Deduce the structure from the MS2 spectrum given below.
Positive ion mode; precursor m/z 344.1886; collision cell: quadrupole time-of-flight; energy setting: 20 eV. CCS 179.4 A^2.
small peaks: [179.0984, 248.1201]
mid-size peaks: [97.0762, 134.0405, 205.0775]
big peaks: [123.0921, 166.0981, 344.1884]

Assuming [M+H]+, what neutral mass results? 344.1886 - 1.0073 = 343.1813 Da.
37 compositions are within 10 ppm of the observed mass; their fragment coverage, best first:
C18H22FN5O +1.4 ppm, 100%
C15H23F2N5O2 -1.9 ppm, 92%
C16H27FN3O2P -3.4 ppm, 92%
Result: C18H22FN5O explains the most MS/MS signal at +1.4 ppm, RDBE 10.
Going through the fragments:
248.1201 C13H15FN3O+, loss of C5H8N2
205.0775 C11H10FN2O+, loss of C7H13N3
166.0981 C8H12N3O+, loss of C10H11FN2
134.0405 C8H5FN+, loss of C10H18N4O
123.0921 C7H11N2+, loss of C11H12FN3O
97.0762 C5H9N2+, loss of C13H14FN3O
Identification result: 1-[(4-cyano-2-fluorophenyl)methyl]-3-[1-(1,5-dimethyl-1H-pyrazol-4-yl)ethyl]-1-ethylurea (C18H22FN5O) with SMILES C(c1ccc(C#N)cc1F)N(CC)C(=O)NC(C)c1cnn(C)c1C.
